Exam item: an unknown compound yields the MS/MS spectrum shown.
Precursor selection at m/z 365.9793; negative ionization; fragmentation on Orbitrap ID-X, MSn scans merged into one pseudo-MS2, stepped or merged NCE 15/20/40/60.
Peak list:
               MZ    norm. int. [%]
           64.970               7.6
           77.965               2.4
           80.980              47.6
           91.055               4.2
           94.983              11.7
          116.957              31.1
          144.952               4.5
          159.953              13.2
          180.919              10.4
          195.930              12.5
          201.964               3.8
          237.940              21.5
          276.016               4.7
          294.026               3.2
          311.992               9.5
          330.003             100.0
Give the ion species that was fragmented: [M+Cl]-
Neutral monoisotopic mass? 331.0104
Ion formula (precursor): C13H14Cl2NO3S2-
Fragmentation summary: 330.003 C13H13ClNO3S2-; 237.940 C6H5ClNO3S2-; 159.953 C4H2NO2S2-; 116.957 C4H2ClS-; 80.980 C4HS-
Formula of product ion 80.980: C4HS-
Can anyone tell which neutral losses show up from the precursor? ClH (hydrogen chloride) to 330.003
Which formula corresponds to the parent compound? C13H14ClNO3S2
Count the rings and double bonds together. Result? 7
Which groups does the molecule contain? alcohol; sulfonamide; benzene ring; thiophene; aryl chloride
Q: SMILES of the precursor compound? O=S(=O)(NCC(O)Cc1ccccc1)c1ccc(Cl)s1
